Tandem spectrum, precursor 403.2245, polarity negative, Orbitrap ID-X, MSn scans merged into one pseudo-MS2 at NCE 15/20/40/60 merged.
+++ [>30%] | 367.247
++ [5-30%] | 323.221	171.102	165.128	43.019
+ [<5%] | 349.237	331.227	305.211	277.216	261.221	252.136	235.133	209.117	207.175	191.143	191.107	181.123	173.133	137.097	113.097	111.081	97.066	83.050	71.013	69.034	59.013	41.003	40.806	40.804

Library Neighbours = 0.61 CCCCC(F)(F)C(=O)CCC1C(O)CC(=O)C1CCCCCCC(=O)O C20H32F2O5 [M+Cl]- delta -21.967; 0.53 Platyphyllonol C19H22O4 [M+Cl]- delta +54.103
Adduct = [M+Cl]-
Candidate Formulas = C22H37FOS (+0.5 ppm), C15H29FN10 (-2.6 ppm), C21H36O5 (-3.2 ppm); 12 CHNOPSFCl formulas within 5 ppm
Formula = C21H36O5
Fragments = 367.247 C21H35O5-; 323.221 C19H31O4-; 171.102 C9H15O3-; 165.128 C11H17O-; 43.019 C2H3O-
Diagnostic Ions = 59.013 = acetate or sugar cross-ring ion
Class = Fatty Acyls / Eicosanoids
Smiles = CCCCCC(C)(O)C=CC1C(O)CC(O)C1CC=CCCCC(=O)O
Name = Carboprost
